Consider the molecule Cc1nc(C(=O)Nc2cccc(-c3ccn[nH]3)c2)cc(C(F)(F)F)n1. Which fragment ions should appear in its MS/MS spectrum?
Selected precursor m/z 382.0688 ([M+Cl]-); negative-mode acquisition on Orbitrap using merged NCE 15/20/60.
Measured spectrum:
99.9997, 11 / 120.0059, 11 / 134.0214, 3 / 161.0323, 12 / 184.0506, 70 / 346.0920, 100
